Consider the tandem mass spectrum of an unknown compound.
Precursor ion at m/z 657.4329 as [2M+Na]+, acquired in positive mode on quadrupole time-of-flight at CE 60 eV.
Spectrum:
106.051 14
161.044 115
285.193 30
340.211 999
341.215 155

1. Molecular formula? C17H27N5O
2. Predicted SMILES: Cc1c(NC(=O)NC(C)C23CC4CC(CC(C4)C2)C3)nnn1C
